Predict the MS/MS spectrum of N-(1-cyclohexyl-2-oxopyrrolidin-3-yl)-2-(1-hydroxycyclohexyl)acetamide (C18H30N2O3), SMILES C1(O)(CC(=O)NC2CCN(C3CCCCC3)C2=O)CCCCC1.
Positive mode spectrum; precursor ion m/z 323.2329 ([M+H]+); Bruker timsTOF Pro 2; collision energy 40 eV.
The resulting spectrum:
83.0859	2	C6H11+
84.0451	7	C4H6NO+
95.0862	26	C7H11+
101.0716	5	C4H9N2O+
112.1125	62	C7H14N+
123.0809	13	C8H11O+
166.1233	6	C10H16NO+
167.1309	7	C10H17NO+
183.1500	100	C10H19N2O+
287.2126	2	C18H27N2O+
